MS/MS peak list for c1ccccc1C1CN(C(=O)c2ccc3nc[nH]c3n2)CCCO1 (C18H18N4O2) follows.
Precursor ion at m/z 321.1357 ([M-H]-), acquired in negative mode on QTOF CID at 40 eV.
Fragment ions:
    118.0402[100%] C6H4N3-
    321.1363[24%] C18H17N4O2-
    117.0325[15%]
    220.0875[14%]
    219.0883[13%] C10H11N4O2-
    162.0305[6%]
    172.0383[6%]
    247.0749[4%]
    263.0937[4%] C15H11N4O-
    173.0464[3%] C8H5N4O-
    143.0352[3%] C7H3N4-
    293.1407[3%] C17H17N4O-
    201.0778[2%] C10H9N4O-
    185.0460[2%] C9H5N4O-
    172.0509[2%] C9H6N3O-
